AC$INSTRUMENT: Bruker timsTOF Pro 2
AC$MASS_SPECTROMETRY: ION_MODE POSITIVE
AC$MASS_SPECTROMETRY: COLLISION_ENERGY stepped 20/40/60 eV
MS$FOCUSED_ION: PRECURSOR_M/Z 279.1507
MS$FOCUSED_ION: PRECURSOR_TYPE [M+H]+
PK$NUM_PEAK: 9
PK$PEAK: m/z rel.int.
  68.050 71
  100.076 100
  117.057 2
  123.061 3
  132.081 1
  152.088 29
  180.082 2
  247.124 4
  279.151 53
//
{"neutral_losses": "CH4O (methanol) to 247.124", "formula": "C15H19FN2O2", "groups": "amide, methoxy, secondary amine, benzene ring, pyrrolidine, aryl fluoride", "smiles": "COC1CNC(C(=O)N2CCc3cc(F)ccc3C2)C1"}
